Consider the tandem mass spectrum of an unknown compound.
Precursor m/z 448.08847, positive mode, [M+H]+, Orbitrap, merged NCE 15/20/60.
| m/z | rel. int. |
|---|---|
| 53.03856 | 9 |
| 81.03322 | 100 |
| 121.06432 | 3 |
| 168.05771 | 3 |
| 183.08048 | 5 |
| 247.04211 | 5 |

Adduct [M+H]+ -> M = 448.08847 - 1.0073 = 447.0812 Da
Of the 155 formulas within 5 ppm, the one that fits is C21H21NO6S2 (+0.4 ppm, RDBE 12).
Fragments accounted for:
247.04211 C13H11O3S+, loss of C8H11NO3S
183.08048 C13H11O+, loss of C8H11NO5S2
81.03322 C5H5O+, loss of C16H17NO5S2
53.03856 C4H5+, loss of C17H17NO6S2
Bond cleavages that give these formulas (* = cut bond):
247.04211 *S(=O)(=O)c1ccc(-c2ccc(OC)cc2)cc1
183.08048 *c1ccc(-c2ccc(OC)cc2)cc1
81.03322 *Cc1ccco1
Annotation: c1coc(CS(=O)(=O)C2CN(S(=O)(=O)c3ccc(-c4ccc(OC)cc4)cc3)C2)c1, C21H21NO6S2
